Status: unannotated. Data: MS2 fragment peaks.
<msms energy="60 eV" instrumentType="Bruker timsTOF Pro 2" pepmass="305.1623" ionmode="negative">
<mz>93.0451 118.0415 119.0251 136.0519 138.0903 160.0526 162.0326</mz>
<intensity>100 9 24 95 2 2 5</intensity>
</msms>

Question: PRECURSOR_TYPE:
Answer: [M-H]-
Question: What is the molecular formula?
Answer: C15H22N4O3
Question: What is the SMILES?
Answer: CC(C)CC1COCCN1C(=O)Nc1ccc(C(N)=O)nc1
